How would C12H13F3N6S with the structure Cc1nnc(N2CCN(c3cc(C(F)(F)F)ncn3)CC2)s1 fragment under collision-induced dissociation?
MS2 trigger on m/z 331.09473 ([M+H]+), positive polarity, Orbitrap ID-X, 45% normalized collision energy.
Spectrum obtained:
abundant (>30%) | 190.05875 [C7H7F3N3+] 216.07483 [C9H9F3N3+] 142.04327 [C5H8N3S+]
less abundant (5-30%) | 168.05887 [C7H10N3S+] 70.06482 [C4H8N+] 99.00083 [C3H3N2S+] 331.09552 [C12H14F3N6S+]
